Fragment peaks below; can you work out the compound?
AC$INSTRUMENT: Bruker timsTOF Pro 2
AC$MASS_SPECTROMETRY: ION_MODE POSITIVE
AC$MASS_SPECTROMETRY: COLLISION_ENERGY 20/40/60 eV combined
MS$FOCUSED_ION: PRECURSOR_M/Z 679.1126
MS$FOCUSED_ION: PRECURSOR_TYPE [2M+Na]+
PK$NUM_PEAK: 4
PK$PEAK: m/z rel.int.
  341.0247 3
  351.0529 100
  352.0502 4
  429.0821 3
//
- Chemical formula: C15H12N4O3S
- What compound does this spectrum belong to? 6-nitro-1-{[5-(thiophen-2-yl)-1,3,4-oxadiazol-2-yl]methyl}-2,3-dihydro-1H-indole
- Annotated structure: O=[N+]([O-])c1ccc2c(c1)N(Cc1nnc(-c3cccs3)o1)CC2
